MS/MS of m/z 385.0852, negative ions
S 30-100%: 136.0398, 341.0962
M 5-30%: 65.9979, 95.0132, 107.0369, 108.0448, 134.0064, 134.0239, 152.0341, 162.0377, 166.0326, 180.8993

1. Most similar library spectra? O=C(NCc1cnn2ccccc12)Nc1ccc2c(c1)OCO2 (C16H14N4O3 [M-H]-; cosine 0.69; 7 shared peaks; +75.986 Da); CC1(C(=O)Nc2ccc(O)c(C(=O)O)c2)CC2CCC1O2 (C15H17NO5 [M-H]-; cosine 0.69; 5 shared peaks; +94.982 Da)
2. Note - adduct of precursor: [M-H]-
3. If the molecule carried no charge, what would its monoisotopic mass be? 386.0936
4. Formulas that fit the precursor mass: C14H19ClN6O3S (-0.8 ppm), C10H17F2N6O6P (+2.5 ppm), C19H18N2O5S (-3.0 ppm), C15H14N8O3S (+3.9 ppm), C27H14O3 (-4.7 ppm); 96 CHNOPSFCl formulas within 5 ppm
5. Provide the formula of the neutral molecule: C19H18N2O5S
6. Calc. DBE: 12
7. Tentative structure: CSc1ccccc1C(=O)NCC1CN(c2ccc3c(c2)OCO3)C(=O)O1
8. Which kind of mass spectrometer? Orbitrap ID-X
9. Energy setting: NCE 15/20/60 merged
